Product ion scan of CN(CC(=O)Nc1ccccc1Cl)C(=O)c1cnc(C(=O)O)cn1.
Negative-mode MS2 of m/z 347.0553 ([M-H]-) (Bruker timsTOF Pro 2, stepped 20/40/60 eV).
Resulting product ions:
79.0306:7[C4H3N2-] 122.0718:6[C6H8N3-] 126.0111:10[C6H5ClN-] 148.0514:4[C7H6N3O-] 150.0670:3[C7H8N3O-] 223.0284:3[C10H8ClN2O2-] 303.0657:100[C14H12ClN4O2-] 347.0567:6[C15H12ClN4O4-]
Ion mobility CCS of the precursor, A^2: 183.6
